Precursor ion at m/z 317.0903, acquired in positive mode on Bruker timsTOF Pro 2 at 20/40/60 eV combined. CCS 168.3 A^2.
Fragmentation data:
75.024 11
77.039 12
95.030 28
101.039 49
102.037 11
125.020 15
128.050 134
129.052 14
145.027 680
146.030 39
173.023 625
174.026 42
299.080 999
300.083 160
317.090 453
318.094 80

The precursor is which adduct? [M+H]+. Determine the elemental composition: C17H11F3N2O. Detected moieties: amide; benzene ring; pyridine; trifluoromethyl. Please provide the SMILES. O=C(Nc1cccc2cccnc12)c1cccc(C(F)(F)F)c1. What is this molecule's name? N-(quinolin-8-yl)-3-(trifluoromethyl)benzamide.
